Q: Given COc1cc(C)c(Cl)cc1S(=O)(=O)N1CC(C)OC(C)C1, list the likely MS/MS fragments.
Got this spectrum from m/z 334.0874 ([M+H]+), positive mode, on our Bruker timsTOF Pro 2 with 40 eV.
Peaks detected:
70.065 277 C4H8N+
71.073 151 C4H9N+
89.039 97 C7H5+
91.054 587 C7H7+
98.097 278 C6H12N+
107.049 121 C7H7O+
108.057 107
114.091 96 C6H12NO+
115.099 112 C6H13NO+
125.016 999 C7H6Cl+
127.031 159 C7H8Cl+
140.003 135
143.027 95 C7H8ClO+
171.021 199
CCS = 171.1
